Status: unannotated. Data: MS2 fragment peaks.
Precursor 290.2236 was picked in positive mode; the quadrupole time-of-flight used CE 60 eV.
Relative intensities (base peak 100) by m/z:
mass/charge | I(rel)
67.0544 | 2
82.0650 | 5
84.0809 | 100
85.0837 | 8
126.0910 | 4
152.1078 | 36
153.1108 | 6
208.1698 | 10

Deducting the [M+H]+ adduct from the precursor gives 290.2236 - 1.0073 = 289.2163 Da.
Candidate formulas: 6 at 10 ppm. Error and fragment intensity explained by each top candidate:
C14H28FN3O2 -0.8 ppm, 86%
C15H32NO2P -2.6 ppm, 65%
C17H27N3O +3.2 ppm, 92%
C10H24FN9 +8.5 ppm, 71%
Selected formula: C17H27N3O (error +3.2 ppm, RDBE 6).
Fragments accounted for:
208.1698 C13H22NO+, loss of C4H6N2
152.1078 C9H14NO+, loss of C8H14N2
126.0910 C7H12NO+, loss of C10H16N2
84.0809 C5H10N+, loss of C12H18N2O
82.0650 C5H8N+, loss of C12H20N2O
Candidate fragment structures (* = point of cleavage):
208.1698 *CC1CCCN1C(=O)CC1CC(C)(C)C1
152.1078 *CN(*)C(=O)CC1CC(C)(C)C1
126.0910 *CC(=O)N1CCCC1C*
84.0809 *CC1CCCN1*
Result: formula C17H27N3O, SMILES Cc1nccn1CC1CCCN1C(=O)CC1CC(C)(C)C1
